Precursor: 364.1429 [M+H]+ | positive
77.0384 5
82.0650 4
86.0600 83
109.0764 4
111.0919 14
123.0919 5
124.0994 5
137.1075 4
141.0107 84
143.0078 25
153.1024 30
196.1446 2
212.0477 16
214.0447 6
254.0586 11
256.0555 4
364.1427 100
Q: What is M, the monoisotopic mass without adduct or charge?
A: 363.1350
Q: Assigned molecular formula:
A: C18H22ClN3O3
Q: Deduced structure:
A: C1OCCN(C(=O)Cc2ccc(O)cc2Cl)C1c1c(C)nn(C)c1C
Q: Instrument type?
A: Bruker timsTOF Pro 2
Q: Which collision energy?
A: stepped 20/40/60 eV
Q: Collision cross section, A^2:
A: 182.6
